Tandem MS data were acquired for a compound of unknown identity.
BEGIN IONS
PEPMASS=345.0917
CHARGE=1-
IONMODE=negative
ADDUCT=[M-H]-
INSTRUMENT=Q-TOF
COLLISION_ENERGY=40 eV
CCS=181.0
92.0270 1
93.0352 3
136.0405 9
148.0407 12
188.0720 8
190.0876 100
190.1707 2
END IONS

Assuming [M-H]-, what neutral mass results? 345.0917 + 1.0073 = 346.0990 Da.
Of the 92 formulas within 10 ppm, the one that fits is C17H18N2O4S (+0.7 ppm, RDBE 10).
Major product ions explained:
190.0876 C11H12NO2-, loss of C6H5NO2S
188.0720 C11H10NO2-, loss of C6H7NO2S
148.0407 C8H6NO2-, loss of C9H11NO2S
136.0405 C7H6NO2-, loss of C10H11NO2S
Possible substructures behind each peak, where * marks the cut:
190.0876 *Oc1cccc(C(=O)N2CCC(*)C2)c1
188.0720 *Oc1cccc(C(=O)N2CCC(*)C2)c1
Solution: 1-{3-[(2-methyl-1,3-thiazol-4-yl)methoxy]benzoyl}pyrrolidine-3-carboxylic acid (C17H18N2O4S), SMILES Cc1nc(COc2cccc(C(=O)N3CCC(C(=O)O)C3)c2)cs1.
